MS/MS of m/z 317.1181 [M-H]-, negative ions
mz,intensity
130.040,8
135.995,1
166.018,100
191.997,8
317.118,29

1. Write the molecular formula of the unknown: C16H19ClN4O
2. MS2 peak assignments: 191.997 C8H3ClN3O-, 166.018 C7H5ClN3-, 130.040 C7H4N3-
3. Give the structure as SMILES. O=C(Nc1n[nH]c2c(Cl)cccc12)C1CC1C1CCNCC1
4. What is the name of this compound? (1R,2S)-N-(7-chloro-1H-indazol-3-yl)-2-(piperidin-4-yl)cyclopropane-1-carboxamide
5. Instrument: Bruker timsTOF Pro 2
6. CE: 40 eV
7. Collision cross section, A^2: 183.1
